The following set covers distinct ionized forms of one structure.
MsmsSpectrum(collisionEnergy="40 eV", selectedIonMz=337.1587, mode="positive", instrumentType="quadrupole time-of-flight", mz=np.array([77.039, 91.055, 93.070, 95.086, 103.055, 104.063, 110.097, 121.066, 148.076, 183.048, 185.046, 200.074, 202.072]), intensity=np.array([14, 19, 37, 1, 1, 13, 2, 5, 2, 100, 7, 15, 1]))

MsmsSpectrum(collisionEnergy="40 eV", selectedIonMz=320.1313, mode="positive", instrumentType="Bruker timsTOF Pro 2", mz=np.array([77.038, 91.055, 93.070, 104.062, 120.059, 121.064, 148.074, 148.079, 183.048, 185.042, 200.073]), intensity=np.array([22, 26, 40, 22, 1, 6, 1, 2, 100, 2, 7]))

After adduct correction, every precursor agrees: 336.1514 from 337.1587 as [M+H]+, 336.1506 from 320.1313 as [M+H-NH3]+.
Q: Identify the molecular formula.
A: C17H24N2O3S
Q: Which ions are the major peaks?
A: from the [M+H]+ precursor, 200.074 C9H14NO2S+; 183.048 C9H11O2S+; 93.070 C7H9+; 91.055 C7H7+; 77.039 C6H5+
Q: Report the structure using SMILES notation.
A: CS(=O)(=O)c1ccccc1CCNC(=O)C1CC2CC(N)C2C1
